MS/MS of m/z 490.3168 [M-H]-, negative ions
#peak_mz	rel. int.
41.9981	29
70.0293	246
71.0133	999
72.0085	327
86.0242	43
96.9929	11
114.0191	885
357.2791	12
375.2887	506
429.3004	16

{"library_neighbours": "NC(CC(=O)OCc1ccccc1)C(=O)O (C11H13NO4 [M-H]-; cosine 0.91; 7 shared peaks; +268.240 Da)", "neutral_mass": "491.3247", "candidate_formulas": "C27H40F3N5 (+1.0 ppm), C28H45NO6 (-1.2 ppm), C19H44F3N7O2S (+2.3 ppm), C26H44F3NO4 (+3.7 ppm), C21H43ClFN9O (-4.6 ppm); 28 CHNOPSFCl formulas within 5 ppm", "formula": "C28H45NO6", "fragments": "375.2887 C24H39O3-, 114.0191 C4H4NO3-, 86.0242 C3H4NO2-, 72.0085 C2H2NO2-, 71.0133 C3H3O2-, 70.0293 C3H4NO-", "name": "alpha-2,3-sialyltransferase-IN-1", "smiles": "CC(CCC(=O)O)C1CCC2C3CCC4CC(OC(=O)C(N)CC(=O)O)CCC4(C)C3CCC12C", "instrument": "Orbitrap ID-X", "collision_energy": "NCE 60"}
